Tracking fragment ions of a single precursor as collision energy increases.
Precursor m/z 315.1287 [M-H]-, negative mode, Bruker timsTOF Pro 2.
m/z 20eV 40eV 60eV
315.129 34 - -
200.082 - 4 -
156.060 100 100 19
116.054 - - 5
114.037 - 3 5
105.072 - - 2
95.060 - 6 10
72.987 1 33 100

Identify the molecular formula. C16H20N4OS. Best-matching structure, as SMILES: CC(C)Cc1nnc(NC(=O)NC2Cc3ccccc3C2)s1. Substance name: 1-(2,3-dihydro-1H-inden-2-yl)-3-[5-(2-methylpropyl)-1,3,4-thiadiazol-2-yl]urea.
